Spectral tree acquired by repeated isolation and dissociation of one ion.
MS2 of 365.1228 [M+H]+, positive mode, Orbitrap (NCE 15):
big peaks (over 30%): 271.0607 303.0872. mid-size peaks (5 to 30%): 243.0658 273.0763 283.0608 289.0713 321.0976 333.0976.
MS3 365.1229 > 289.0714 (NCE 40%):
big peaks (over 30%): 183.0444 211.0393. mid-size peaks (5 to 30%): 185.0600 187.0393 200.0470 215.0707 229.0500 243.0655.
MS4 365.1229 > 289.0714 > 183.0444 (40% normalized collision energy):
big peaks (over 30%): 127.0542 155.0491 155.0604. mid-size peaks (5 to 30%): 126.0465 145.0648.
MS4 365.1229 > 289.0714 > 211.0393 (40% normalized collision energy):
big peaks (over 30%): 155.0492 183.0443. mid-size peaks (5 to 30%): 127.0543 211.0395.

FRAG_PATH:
C18H21O8+ -(C3H8O2)-> C15H13O6+ -(C3H6O4)-> C12H7O2+
C18H21O8+ -(C3H8O2)-> C15H13O6+ -(C2H6O3)-> C13H7O3+
Q: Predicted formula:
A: C18H20O8
Q: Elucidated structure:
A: COC(=O)CC1CC2(C(=O)c3c(O)cccc3C2(O)C(=O)OC)C(C)O1
